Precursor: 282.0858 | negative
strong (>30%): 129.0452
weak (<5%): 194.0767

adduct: [M-H]-
neutral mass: 283.0932
candidate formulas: C13H12F3N3O (-0.6 ppm), C11H17N5S2 (+1.9 ppm), C8H15F2N5O2S (+5.7 ppm), C9H17NO9 (+9.7 ppm); 30 CHNOPSFCl formulas within 10 ppm
formula: C13H12F3N3O
fragments: 129.0452 C8H5N2-
groups: amide, pyridine, trifluoromethyl
smiles: O=C(NCCCC(F)(F)F)c1ccnc2ccncc12
instrument: Bruker timsTOF Pro 2
collision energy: 40 eV
ccs: 170.6
